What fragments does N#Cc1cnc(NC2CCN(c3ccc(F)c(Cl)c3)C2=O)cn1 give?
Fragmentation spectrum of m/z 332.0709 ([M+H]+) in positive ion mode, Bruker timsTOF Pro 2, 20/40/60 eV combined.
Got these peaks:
> 95.030:3.2 C6H4F+
> 122.041:4.7 C7H5FN+
> 123.048:6.6 C7H6FN+
> 128.991:4.6 C6H3ClF+
> 129.999:5.4 C6H4ClF+
> 147.067:2.7 C7H7N4+
> 148.056:2.5 C9H7FN+
> 156.002:2.4 C7H4ClFN+
> 158.018:100.0 C7H6ClFN+
> 184.033:4.2 C9H8ClFN+
> 332.072:24.6 C15H12ClFN5O+
CCS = 181.1
